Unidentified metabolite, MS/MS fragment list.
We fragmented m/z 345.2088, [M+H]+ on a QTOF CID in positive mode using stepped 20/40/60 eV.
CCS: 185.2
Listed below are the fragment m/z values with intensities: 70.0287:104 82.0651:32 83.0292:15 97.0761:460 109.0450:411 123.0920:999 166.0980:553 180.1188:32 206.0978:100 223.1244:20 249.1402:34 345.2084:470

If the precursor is [M+H]+, then M = 345.2088 - 1.0073 = 344.2015 Da.
Even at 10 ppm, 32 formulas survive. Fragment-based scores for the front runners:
C19H25FN4O +0.8 ppm, 100%
C16H26F2N4O2 -2.5 ppm, 95%
C16H29FN4OS -9.0 ppm, 95%
Fragment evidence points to C19H25FN4O; deviation +0.8 ppm, 9 rings plus double bonds.
Peak-by-peak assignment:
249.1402 C14H18FN2O+, loss of C5H8N2
206.0978 C12H13FNO+, loss of C7H13N3
180.1188 C11H15FN+, loss of C8H11N3O
166.0980 C8H12N3O+, loss of C11H14FN
123.0920 C7H11N2+, loss of C12H15FN2O
109.0450 C7H6F+, loss of C12H20N4O; fluorobenzyl
97.0761 C5H9N2+, loss of C14H17FN2O
82.0651 C5H8N+, loss of C14H18FN3O
70.0287 C3H4NO+, loss of C16H22FN3
Best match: 1-(cyclopropylmethyl)-3-[1-(1,3-dimethyl-1H-pyrazol-4-yl)ethyl]-1-[(4-fluorophenyl)methyl]urea (C19H25FN4O), SMILES Cc1nn(C)cc1C(C)NC(=O)N(Cc1ccc(F)cc1)CC1CC1
